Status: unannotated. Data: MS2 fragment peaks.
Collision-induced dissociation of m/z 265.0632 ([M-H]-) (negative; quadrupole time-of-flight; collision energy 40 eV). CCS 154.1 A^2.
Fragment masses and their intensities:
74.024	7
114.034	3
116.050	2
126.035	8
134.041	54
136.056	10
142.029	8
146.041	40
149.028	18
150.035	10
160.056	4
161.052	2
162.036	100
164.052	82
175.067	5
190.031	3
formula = C12H11FN2O4
smiles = O=C(O)CNC(=O)C1CC(=O)Nc2cc(F)ccc21
